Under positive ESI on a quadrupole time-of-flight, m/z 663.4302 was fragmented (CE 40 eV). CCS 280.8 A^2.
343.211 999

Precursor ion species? [2M+Na]+
Deduce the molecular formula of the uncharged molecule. C17H28N4O2
Determine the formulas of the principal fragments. 343.211 C17H28N4NaO2+
What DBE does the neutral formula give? 6
